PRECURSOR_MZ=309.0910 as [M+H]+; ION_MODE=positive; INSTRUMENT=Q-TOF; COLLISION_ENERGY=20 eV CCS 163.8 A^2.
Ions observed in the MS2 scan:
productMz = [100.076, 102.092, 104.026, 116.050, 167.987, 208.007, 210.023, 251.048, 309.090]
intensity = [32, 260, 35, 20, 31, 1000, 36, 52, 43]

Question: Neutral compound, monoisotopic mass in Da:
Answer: 308.0831
Question: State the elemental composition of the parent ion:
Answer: C14H17N2O4S+
Question: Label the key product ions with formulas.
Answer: 251.048 C11H11N2O3S+, 210.023 C9H8NO3S+, 208.007 C9H6NO3S+, 102.092 C5H12NO+, 100.076 C5H10NO+
Question: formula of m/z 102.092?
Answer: C5H12NO+
Question: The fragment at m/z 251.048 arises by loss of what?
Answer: C3H6O
Question: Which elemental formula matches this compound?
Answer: C14H16N2O4S
Question: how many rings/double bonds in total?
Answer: 8
Question: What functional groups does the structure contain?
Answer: sulfonamide; benzene ring; morpholine
Question: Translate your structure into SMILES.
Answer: c1ccc(-c2ccno2)c(S(=O)(=O)N2CCOCC2C)c1
